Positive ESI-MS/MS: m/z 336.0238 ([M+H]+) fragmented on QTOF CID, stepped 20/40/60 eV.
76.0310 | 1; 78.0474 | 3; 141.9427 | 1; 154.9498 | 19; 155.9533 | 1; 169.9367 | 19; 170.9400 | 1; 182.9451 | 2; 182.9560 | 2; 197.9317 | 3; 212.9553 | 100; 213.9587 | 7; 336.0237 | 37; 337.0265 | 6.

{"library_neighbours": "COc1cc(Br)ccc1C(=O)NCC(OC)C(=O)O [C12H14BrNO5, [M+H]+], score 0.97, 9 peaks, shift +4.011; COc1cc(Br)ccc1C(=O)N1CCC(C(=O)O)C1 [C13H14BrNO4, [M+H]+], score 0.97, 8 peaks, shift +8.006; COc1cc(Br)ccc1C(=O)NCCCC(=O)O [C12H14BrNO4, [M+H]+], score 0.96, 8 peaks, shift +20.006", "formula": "C15H14BrNO3", "smiles": "COc1cc(Br)ccc1C(=O)Nc1ccc(O)cc1C"}
